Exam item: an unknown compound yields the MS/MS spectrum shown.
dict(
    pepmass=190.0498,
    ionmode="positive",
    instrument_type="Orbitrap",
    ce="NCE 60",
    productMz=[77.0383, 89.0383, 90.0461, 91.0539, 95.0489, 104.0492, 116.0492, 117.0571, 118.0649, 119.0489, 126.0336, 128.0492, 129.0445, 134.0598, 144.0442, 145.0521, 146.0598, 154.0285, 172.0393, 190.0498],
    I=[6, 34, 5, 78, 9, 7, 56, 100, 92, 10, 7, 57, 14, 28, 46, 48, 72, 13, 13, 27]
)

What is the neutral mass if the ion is [M+H]+? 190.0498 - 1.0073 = 189.0425 Da.
For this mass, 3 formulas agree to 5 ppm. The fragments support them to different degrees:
C10H7NO3 -0.4 ppm, 96%
C8H9F2NS +0.8 ppm, 46%
C5H8ClN5O +4.2 ppm, 0%
A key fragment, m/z 146.0598, matches C9H8NO+ derived from C10H7NO3 and has no counterpart in C8H9F2NS.
Since C10H7NO3 explains more fragment intensity than any rival, it was chosen (-0.4 ppm, RDBE 8).
Major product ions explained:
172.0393 C10H6NO2+, loss of water (H2O)
154.0285 C10H4NO+, loss of two waters (H4O2)
146.0598 C9H8NO+, loss of carbon dioxide (CO2)
145.0521 C9H7NO+, loss of CHO2
144.0442 C9H6NO+, loss of formic acid (or H2O + CO) (CH2O2)
128.0492 C9H6N+, loss of CH2O3
118.0649 C8H8N+, loss of C2O3
117.0571 C8H7N+, loss of C2HO3
116.0492 C8H6N+, loss of C2H2O3
Annotated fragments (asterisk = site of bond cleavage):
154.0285 *C(=O)c1ccc(*)c2ncccc12
146.0598 *c1ccc(O)c2ncccc12
145.0521 *c1ccc(O)c2ncccc12
144.0442 *c1ccc(O)c2ncccc12
Can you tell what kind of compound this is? Quinoline carboxylic acids
Formula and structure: C10H7NO3; O=C(O)c1ccc(O)c2ncccc12
